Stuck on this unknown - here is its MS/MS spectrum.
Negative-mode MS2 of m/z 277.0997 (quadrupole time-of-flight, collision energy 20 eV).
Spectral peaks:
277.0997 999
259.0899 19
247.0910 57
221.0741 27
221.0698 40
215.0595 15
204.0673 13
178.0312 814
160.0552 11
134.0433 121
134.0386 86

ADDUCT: [M-H]-
NEUTRAL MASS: 278.1067
PRECURSOR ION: C14H14FN2O3-
FRAGMENTS: 247.0910 C13H12FN2O2-; 134.0433 C8H5FN-
NEUTRAL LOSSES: CH2O (formaldehyde) to 247.0910
FORMULA: C14H15FN2O3
RDBE: 8
GROUPS: amide; alcohol; benzene ring; indole; morpholine; aryl fluoride
SMILES: O=C(c1cc2cc(F)ccc2[nH]1)N1CCOC(CO)C1
